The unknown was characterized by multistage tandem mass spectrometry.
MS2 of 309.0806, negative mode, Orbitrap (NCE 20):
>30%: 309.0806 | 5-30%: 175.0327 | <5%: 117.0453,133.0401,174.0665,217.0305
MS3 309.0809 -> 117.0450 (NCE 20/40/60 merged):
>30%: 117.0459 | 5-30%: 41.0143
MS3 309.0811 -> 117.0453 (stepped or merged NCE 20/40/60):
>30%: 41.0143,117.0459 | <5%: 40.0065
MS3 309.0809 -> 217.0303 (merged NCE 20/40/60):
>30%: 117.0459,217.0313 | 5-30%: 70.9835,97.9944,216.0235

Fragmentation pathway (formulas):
C16H13N4OS- -(C9H8N2OS)-> C7H5N2-
C16H13N4OS- -(C9H8N2OS)-> C7H5N2-
C16H13N4OS- -(C6H6N)-> C10H7N3OS-
Adduct	[M-H]-
Formula	C16H14N4OS
Smiles	O=C(NCc1ccncc1)c1csc(Nc2ccccc2)n1
